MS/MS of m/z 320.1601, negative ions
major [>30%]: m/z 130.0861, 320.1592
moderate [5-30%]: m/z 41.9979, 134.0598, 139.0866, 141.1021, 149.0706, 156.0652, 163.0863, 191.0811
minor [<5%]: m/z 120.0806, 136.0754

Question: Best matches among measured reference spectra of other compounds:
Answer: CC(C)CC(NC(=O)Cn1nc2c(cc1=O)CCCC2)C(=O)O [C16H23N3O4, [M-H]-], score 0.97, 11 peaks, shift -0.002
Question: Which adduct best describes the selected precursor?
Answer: [M-H]-
Question: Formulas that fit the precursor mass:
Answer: C11H23F4N3O3 (-0.6 ppm), C12H19N9O2 (+3.8 ppm), C16H23N3O4 (-4.6 ppm); 13 CHNOPSFCl formulas within 5 ppm
Question: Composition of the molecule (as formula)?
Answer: C16H23N3O4
Question: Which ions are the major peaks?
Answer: 156.0652 C7H10NO3-; 149.0706 C8H9N2O-; 130.0861 C6H12NO2-
Question: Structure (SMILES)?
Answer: CCC(C)C(NC(=O)Cn1nc2c(cc1=O)CCCC2)C(=O)O
Question: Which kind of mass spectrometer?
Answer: Orbitrap ID-X
Question: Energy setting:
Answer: NCE 30%
